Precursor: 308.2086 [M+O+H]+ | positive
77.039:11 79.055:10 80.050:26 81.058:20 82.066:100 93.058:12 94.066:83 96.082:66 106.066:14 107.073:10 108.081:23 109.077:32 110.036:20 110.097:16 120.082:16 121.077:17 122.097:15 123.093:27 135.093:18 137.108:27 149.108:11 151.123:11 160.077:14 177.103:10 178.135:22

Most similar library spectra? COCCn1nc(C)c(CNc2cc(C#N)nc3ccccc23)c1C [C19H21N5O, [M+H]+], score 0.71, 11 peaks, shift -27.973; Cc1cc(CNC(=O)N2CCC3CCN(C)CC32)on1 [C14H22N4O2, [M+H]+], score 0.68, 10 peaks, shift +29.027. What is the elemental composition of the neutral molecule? C15H25N5O. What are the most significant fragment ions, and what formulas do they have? 137.108 C8H13N2+, 123.093 C7H11N2+, 109.077 C6H9N2+, 108.081 C7H10N+, 96.082 C6H10N+, 94.066 C6H8N+, 82.066 C5H8N+, 80.050 C5H6N+. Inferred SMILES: Cc1c(C(=O)N2CCCC3CN(C)CC32)nnn1C(C)C. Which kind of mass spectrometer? Bruker timsTOF Pro 2. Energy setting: 60 eV. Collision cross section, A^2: 174.2.
